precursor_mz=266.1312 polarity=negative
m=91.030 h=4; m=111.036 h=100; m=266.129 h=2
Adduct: [M-H]-
Neutral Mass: 267.1383
Candidate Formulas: C13H18FN3O2 (+0.6 ppm), C14H22NO2P (-1.3 ppm), C8H19ClFN7 (+3.8 ppm), C8H21N5O3S (+7.4 ppm), C11H17F4N3 (+9.8 ppm); 11 CHNOPSFCl formulas within 10 ppm
Formula: C13H18FN3O2
Smiles: COCCC1(CNC(=O)Nc2ccncc2F)CC1
Instrument: Bruker timsTOF Pro 2
Collision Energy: stepped 20/40/60 eV
Ccs: 173.8
